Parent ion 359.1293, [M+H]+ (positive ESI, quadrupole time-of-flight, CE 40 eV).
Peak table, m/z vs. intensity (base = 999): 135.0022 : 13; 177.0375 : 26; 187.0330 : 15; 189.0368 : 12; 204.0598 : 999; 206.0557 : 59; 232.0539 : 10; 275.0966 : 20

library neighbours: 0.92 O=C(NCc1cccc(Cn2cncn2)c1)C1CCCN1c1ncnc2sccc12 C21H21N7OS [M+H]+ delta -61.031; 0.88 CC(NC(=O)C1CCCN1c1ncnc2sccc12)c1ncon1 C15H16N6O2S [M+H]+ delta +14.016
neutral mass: 358.1212
formula: C16H18N6O2S
smiles: c12ccsc1ncnc2N1CCCC1C(=O)NC(C)c1nc(C)no1
